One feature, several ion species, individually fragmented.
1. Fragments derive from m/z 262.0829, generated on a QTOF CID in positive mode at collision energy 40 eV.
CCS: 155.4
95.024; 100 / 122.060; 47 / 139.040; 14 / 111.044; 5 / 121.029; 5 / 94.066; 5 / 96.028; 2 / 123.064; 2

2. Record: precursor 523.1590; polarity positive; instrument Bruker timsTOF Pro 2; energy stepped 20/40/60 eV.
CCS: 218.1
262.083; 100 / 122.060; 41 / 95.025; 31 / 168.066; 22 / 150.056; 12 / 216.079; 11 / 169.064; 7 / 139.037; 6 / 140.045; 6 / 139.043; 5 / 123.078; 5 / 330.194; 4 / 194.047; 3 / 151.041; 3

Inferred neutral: 261.0756 from 262.0829 as [M+H]+; 261.0759 from 523.1590 as [2M+H]+
Formula: C12H11N3O4
Fragments: from the [2M+H]+ precursor, 262.083 C12H12N3O4+; 168.066 C8H10NO3+; 150.056 C8H8NO2+; 122.060 C7H8NO+; 95.025 C4H3N2O+
Smiles: O=C(O)C1c2ccoc2CCN1C(=O)c1cn[nH]c1
